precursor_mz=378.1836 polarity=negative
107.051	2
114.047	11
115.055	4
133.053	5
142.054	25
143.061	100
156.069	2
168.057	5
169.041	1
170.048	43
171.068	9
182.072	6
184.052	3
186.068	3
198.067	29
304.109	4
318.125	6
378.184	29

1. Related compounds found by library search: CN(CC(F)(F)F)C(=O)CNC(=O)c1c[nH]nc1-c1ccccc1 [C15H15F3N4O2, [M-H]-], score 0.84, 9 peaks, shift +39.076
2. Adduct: [M-H]-
3. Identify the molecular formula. C22H25N3O3
4. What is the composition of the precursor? C22H24N3O3-
5. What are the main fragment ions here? 318.125 C19H16N3O2-, 198.067 C11H8N3O-, 182.072 C11H8N3-, 170.048 C10H6N2O-, 168.057 C10H6N3-, 143.061 C9H7N2-, 142.054 C9H6N2-, 114.047 C9H6-
6. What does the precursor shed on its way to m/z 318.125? C3H8O
7. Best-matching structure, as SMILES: COc1ccccc1C(CNC(=O)c1c[nH]nc1-c1ccccc1)OC(C)C
8. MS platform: Bruker timsTOF Pro 2
9. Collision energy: 40 eV
10. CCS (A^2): 194.5
